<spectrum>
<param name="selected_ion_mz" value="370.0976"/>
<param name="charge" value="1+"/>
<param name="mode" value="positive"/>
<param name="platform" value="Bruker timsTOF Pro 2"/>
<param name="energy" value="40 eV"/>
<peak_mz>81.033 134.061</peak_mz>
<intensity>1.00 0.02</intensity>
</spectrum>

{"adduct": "[M+H]+", "neutral_mass": "369.0896", "formula": "C17H15N5O3S", "fragments": "81.033 C5H5O+", "smiles": "c1(-c2ccc(OC)cc2)nc(CSc2nncn2Cc2ccco2)no1", "name": "3-[({4-[(furan-2-yl)methyl]-4H-1,2,4-triazol-3-yl}sulfanyl)methyl]-5-(4-methoxyphenyl)-1,2,4-oxadiazole"}
